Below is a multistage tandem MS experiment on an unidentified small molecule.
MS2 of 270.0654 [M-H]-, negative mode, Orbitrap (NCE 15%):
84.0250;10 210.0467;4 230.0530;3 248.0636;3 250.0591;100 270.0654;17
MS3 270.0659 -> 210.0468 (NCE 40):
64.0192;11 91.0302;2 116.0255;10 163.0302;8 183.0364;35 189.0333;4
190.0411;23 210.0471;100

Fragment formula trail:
C12H8F4N3- -(F3H3)-> C12H5FN3-
1. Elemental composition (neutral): C12H9F4N3
2. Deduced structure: Fc1ccc2ncnc(NC3CC3C(F)(F)F)c2c1
